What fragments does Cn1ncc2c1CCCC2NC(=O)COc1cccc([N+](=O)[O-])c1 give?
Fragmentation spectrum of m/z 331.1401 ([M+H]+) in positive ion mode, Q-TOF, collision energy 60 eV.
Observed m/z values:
**Abundant [over 30%]** 135.093
**Less abundant [5 to 30%]** 77.040; 91.055; 93.058; 94.066; 106.066; 107.067; 108.082; 119.061; 120.069; 123.093; 133.077; 150.103
**Low abundance [up to 5%]** 80.051; 118.066
